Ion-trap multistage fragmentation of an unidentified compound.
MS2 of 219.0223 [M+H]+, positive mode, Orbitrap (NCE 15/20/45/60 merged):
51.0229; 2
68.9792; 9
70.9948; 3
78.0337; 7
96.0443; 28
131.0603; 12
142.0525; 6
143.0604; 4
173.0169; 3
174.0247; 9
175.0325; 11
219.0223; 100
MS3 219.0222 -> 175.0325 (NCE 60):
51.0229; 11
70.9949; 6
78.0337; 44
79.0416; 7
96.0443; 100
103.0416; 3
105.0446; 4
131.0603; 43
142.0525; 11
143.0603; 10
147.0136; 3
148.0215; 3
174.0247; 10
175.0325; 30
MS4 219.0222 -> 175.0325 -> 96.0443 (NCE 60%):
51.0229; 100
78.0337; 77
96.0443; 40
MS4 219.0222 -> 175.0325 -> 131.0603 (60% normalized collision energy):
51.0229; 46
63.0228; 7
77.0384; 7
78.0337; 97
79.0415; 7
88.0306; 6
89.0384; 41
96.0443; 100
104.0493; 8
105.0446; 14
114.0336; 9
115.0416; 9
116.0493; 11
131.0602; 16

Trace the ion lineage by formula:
C10H7N2O2S+ -(CO2)-> C9H7N2S+ -(CS)-> C8H7N2+
{"formula": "C10H6N2O2S", "smiles": "O=C(O)c1cc2c(nc3ccccn32)s1"}
